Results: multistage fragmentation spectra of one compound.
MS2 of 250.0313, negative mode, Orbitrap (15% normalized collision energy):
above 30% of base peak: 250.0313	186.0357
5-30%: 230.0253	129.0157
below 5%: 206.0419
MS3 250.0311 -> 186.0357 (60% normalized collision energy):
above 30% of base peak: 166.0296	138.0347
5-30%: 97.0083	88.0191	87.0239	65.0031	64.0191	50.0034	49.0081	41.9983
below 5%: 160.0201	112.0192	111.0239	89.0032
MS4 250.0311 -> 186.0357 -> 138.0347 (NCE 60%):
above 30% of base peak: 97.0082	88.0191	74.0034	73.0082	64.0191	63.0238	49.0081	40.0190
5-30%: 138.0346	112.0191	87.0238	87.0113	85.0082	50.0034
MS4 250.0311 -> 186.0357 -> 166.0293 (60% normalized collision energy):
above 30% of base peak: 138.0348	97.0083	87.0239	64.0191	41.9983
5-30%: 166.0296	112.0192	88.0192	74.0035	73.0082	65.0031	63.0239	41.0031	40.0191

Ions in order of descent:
C12H6F2NO3- -(CHFO2)-> C11H5FNO- -(CHFO)-> C10H4N-
C12H6F2NO3- -(CHFO2)-> C11H5FNO- -(FH)-> C11H4NO-
{"adduct": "[M-H]-", "formula": "C12H7F2NO3", "smiles": "O=C(O)c1ccnc(Oc2ccc(F)cc2F)c1"}
